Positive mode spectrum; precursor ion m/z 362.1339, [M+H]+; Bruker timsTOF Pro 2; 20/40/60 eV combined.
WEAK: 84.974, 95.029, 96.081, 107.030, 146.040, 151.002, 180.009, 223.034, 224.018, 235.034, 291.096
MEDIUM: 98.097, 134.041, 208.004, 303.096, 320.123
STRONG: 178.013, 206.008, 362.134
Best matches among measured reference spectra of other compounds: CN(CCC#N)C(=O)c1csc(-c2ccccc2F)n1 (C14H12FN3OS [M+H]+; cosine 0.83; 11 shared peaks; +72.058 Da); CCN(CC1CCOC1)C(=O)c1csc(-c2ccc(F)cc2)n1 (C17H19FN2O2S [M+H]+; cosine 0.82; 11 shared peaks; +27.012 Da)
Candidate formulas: C10H22ClF2N7OS (+0.9 ppm), C18H20FN3O2S (+1.7 ppm), C18H17F2N3O3 (+7.8 ppm), C16H28NO2PS2 (-9.1 ppm); 88 CHNOPSFCl formulas within 10 ppm
Top-ranked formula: C18H20FN3O2S
Canonical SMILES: CC(=O)NCC1CCN(C(=O)c2csc(-c3ccc(F)cc3)n2)CC1
What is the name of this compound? N-({1-[2-(4-fluorophenyl)-1,3-thiazole-4-carbonyl]piperidin-4-yl}methyl)acetamide
